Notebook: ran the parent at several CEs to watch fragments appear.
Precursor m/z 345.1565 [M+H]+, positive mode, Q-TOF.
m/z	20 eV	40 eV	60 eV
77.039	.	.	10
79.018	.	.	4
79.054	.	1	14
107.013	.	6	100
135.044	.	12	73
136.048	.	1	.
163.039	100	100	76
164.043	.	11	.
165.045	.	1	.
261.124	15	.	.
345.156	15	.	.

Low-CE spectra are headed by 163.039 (C9H7O3+); high-CE spectra are headed by 107.013 (C6H3O2+).
Q: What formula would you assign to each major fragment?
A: 261.124 C14H17N2O3+; 163.039 C9H7O3+; 135.044 C8H7O2+; 107.013 C6H3O2+; 79.054 C6H7+; 77.039 C6H5+
Q: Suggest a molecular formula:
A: C17H20N4O4
Q: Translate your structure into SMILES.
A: Cc1nc(CN2CCN(C(=O)c3ccc4c(c3)OCCO4)CC2)no1
